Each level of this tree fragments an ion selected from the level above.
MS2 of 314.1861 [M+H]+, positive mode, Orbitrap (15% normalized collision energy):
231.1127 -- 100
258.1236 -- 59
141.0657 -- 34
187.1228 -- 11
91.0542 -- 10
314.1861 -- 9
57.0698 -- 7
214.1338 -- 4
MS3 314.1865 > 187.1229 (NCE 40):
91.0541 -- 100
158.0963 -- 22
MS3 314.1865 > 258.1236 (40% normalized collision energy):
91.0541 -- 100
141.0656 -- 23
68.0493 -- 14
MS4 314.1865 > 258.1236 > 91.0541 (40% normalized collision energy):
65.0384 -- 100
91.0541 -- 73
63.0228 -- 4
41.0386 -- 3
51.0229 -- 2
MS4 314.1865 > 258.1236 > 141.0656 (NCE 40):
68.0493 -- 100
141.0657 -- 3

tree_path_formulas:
C18H24N3O2+ -(C6H9NO2)-> C12H15N2+
C18H24N3O2+ -(C4H8)-> C14H16N3O2+ -(C7H9N3O2)-> C7H7+
FORMULA: C18H23N3O2
SMILES: CC(C)(C)OC(=O)N1CC2CC1C(C#N)N2Cc1ccccc1
